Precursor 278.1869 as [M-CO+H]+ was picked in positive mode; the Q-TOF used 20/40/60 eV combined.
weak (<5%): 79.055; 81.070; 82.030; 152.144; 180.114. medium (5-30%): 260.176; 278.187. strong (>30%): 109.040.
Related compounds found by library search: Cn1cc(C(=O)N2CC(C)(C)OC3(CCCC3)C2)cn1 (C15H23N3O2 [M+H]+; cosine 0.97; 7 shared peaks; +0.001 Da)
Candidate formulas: C16H23N3O3 (+2.0 ppm), C11H24ClN7O (+4.8 ppm), C9H20FN9O2 (+7.0 ppm); 16 CHNOPSFCl formulas within 10 ppm
Assigned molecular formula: C16H23N3O3
List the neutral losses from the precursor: H2O (water) to 260.176
SMILES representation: CCn1cc(OC2COCC2NC(=O)C(C)=C2CCC2)cn1
